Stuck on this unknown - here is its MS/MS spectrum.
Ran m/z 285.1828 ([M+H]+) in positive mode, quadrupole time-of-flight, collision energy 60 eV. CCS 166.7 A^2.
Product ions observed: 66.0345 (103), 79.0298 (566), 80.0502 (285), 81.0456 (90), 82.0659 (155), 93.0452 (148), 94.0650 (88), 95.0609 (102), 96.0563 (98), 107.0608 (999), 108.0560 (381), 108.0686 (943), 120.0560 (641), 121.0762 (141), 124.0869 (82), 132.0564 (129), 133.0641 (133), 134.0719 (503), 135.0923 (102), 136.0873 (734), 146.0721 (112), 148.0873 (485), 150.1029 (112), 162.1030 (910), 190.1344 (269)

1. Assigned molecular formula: C15H20N6
2. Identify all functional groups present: aniline nitrogen, piperidine, pyrimidine
3. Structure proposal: Cc1cc(N2CCCC(Nc3cnccn3)C2)nc(C)n1
